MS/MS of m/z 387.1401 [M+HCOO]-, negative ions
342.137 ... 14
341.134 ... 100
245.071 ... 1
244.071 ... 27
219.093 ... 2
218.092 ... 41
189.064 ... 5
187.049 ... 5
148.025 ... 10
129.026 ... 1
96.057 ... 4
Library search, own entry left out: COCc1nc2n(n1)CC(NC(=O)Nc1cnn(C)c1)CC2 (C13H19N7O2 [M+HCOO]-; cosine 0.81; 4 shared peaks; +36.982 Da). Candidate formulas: C14H17F3N6O (+0.9 ppm), C11H27ClN6S2 (-2.4 ppm), C13H27O8P (-7.2 ppm), C13H25Cl2FN4O (+8.6 ppm), C10H24Cl2N8O (-9.1 ppm); 64 CHNOPSFCl formulas within 10 ppm. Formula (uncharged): C14H17F3N6O. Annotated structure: Cn1cc(NC(=O)NCC2CCc3nc(C(F)(F)F)cn3C2)cn1. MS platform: Bruker timsTOF Pro 2. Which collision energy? 20/40/60 eV combined. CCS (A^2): 193.0.
